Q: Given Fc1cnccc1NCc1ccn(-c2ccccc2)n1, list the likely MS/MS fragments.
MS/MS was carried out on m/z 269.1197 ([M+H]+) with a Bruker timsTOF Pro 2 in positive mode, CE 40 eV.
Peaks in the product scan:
{77.039; 0.05 | 103.055; 0.04 | 116.050; 0.10 | 117.058; 0.18 | 128.050; 0.03 | 130.066; 0.27 | 156.068; 0.04 | 157.076; 1.00}
Collision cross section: 166.1
